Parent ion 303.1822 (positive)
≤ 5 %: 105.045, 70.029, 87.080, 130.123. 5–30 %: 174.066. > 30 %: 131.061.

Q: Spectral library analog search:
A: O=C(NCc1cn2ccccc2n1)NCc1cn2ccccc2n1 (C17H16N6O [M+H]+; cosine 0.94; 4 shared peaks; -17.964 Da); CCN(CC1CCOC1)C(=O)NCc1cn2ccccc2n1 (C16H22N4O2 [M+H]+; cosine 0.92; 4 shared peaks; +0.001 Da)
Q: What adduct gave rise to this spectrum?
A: [M+H]+
Q: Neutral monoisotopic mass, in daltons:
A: 302.1743
Q: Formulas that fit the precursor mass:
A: C8H24ClFN8O (+1.2 ppm), C16H22N4O2 (+2.1 ppm), C16H30OS2 (+3.7 ppm), C15H26O6 (+6.6 ppm); 16 CHNOPSFCl formulas within 10 ppm
Q: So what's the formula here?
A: C16H22N4O2
Q: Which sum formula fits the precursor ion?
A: C16H23N4O2+
Q: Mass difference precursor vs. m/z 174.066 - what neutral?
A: C7H15NO
Q: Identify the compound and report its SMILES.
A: CCC1(C)CN(C(=O)NCc2cn3ccccc3n2)CCO1
Q: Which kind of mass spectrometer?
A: Bruker timsTOF Pro 2
Q: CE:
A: 40 eV
Q: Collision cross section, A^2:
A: 175.3
